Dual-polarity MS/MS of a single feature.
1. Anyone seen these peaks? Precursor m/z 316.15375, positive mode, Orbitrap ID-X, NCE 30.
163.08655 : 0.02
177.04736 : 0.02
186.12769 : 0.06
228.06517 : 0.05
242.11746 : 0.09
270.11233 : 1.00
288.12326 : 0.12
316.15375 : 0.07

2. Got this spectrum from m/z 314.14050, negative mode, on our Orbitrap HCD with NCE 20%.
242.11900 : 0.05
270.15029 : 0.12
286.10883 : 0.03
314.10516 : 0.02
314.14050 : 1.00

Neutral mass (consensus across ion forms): 315.1465 from 316.15375 as [M+H]+, 315.1478 from 314.14050 as [M-H]-
- Based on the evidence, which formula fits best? C18H21NO4
- Fragment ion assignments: from the [M-H]- precursor, 286.10883 C16H16NO4-, 270.15029 C17H20NO2-, 242.11900 C15H16NO2-
- Translate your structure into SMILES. CCCn1c(C)c(C(=O)OCC)c(O)c(-c2ccccc2)c1=O
- Name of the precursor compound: ethyl 4-hydroxy-2-methyl-6-oxo-5-phenyl-1-propyl-1,6-dihydro-3-pyridinecarboxylate
